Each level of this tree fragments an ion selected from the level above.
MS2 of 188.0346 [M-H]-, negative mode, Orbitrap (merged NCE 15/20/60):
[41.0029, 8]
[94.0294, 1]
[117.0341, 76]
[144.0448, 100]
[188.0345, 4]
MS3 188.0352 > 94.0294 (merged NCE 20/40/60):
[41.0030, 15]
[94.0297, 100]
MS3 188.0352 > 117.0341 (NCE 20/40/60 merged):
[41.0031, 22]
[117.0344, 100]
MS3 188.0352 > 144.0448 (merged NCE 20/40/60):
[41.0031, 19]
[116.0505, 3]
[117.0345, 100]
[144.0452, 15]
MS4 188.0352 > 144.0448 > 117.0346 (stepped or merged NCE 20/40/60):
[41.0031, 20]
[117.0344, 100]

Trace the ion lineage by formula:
C10H6NO3- -(CO2)-> C9H6NO- -(CHN)-> C8H5O-
Formula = C10H7NO3
Smiles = O=C(O)c1ocnc1-c1ccccc1
Name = 4-Phenyloxazole-5-carboxylic acid
